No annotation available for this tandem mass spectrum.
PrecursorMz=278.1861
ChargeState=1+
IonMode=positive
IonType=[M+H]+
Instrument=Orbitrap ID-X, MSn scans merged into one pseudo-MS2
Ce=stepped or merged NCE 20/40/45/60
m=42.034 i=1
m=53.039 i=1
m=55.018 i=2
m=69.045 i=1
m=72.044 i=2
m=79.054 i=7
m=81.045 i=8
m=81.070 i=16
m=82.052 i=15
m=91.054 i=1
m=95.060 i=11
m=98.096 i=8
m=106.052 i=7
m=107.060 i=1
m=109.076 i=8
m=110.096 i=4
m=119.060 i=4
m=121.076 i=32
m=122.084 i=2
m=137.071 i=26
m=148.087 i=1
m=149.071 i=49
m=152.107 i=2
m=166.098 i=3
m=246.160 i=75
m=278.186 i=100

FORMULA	C15H23N3O2
SMILES	COC1(CNC(=O)C2CCc3nccn3C2)CCCC1
